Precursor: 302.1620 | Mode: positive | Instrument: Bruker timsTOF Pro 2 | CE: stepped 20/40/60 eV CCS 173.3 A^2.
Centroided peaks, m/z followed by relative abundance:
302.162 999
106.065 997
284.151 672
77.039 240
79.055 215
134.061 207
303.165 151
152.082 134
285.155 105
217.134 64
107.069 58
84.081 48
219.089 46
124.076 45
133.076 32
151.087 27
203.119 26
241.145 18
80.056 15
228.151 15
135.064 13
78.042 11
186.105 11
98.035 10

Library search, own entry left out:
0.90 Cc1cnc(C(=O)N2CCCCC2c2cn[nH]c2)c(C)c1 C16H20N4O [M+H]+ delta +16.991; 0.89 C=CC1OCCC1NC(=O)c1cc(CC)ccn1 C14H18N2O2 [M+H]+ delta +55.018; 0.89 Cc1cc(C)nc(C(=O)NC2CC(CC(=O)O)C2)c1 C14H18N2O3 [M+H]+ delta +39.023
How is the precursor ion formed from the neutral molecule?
[M+H]+
What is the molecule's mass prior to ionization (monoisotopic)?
301.1539
Possible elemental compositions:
C15H19N5O2 (+2.8 ppm), C14H24ClN3O2 (-3.3 ppm), C12H23ClF3N3 (+4.9 ppm), C14H23NO6 (+7.3 ppm), C8H24FN7S2 (+9.5 ppm); 21 CHNOPSFCl formulas within 10 ppm
Which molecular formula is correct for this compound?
C15H19N5O2
State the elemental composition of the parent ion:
C15H20N5O2+
Losses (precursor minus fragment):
H2O (water) to 284.151
Any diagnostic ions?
84.081 = tetrahydropyridinium (piperidine type)
Hydrogen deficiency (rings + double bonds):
9
Enter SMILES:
Cc1ccc(C(=O)N2CCCCC2c2nc(=O)[nH][nH]2)nc1C
